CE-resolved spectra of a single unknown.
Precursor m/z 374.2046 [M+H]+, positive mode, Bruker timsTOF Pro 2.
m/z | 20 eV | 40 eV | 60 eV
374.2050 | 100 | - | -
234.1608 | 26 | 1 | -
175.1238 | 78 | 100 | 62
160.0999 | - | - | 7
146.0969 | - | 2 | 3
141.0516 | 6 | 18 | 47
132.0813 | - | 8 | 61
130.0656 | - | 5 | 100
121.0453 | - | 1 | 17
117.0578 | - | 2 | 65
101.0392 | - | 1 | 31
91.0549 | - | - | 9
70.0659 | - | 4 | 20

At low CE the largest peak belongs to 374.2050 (C21H26F2N3O+); by high CE, 130.0656 (C9H8N+) is largest.
{"fragments": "234.1608 C13H20N3O+; 141.0516 C8H7F2+; 132.0813 C9H10N+; 130.0656 C9H8N+; 121.0453 C8H6F+; 117.0578 C8H7N+; 70.0659 C4H8N+", "formula": "C21H25F2N3O", "smiles": "c1cc(C(C)N(C)C(=O)CN2CCC(c3ccncc3)CC2)cc(F)c1F"}
